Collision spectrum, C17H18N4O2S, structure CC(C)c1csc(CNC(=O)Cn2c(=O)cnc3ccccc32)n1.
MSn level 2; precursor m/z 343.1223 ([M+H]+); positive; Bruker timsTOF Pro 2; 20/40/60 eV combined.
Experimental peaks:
131.062 100
187.052 84
159.056 32
343.123 24
104.050 8
140.054 8
157.080 7
77.039 3
Ion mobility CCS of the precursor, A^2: 176.9
